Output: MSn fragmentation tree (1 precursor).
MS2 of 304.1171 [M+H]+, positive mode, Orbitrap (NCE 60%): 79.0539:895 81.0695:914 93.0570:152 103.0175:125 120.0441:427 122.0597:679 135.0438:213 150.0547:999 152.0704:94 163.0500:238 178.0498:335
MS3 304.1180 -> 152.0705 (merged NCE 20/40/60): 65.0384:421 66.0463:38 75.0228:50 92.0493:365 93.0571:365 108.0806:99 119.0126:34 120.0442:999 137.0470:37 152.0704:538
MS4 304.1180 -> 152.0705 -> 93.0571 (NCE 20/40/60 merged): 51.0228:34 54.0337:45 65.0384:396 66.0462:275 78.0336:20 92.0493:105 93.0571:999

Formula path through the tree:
C16H18NO5+ -(C8H8O3)-> C8H10NO2+ -(C2H3O2)-> C6H7N+
{"formula": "C16H17NO5", "smiles": "COC(=O)c1ccc(NC(=O)C2CC=CCC2C(=O)O)cc1"}
